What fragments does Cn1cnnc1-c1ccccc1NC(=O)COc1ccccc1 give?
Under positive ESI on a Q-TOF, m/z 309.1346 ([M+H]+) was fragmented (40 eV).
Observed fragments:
mz_array: [77.039,79.054,107.049,117.057,118.065,132.068,146.073,160.087,175.098,187.099,198.090]
intensity_array: [45,17,24,8,14,8,7,9,23,100,12]
